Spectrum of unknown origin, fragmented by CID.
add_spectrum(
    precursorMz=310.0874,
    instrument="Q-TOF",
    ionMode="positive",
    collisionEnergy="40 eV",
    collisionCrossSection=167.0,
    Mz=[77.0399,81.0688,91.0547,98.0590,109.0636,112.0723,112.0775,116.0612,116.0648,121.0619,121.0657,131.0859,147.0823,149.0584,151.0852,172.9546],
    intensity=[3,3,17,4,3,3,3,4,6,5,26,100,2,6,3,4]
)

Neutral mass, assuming [M+Na]+: 310.0874 - 22.9892 = 287.0982 Da.
Of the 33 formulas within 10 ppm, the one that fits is C16H17NO2S (+0.6 ppm, RDBE 9).
Proposed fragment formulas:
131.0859 C10H11+, loss of C6H6NNaO2S
116.0612 C9H8+, loss of C7H9NNaO2S
91.0547 C7H7+, loss of C9H10NNaO2S; benzyl/tropylium
Which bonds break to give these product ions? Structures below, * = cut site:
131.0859 *C1CCc2cc(C)ccc21
116.0612 *c1ccc2c(c1)CCC2*
91.0547 *c1ccc(C)cc1*
What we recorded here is N-(5-methyl-2,3-dihydro-1H-inden-1-yl)benzenesulfonamide, with formula C16H17NO2S and SMILES C1(NS(=O)(=O)c2ccccc2)CCc2cc(C)ccc21.
